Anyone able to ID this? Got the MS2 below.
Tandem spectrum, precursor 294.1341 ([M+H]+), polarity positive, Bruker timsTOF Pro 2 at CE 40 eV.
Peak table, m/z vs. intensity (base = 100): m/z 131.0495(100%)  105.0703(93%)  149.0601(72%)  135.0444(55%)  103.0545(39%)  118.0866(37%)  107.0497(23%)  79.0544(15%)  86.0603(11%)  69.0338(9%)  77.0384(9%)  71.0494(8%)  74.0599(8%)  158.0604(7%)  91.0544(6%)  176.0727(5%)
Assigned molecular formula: C15H19NO5
Structure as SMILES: C1(NC(=O)CCc2ccc(C(=O)O)cc2)COCC1OC
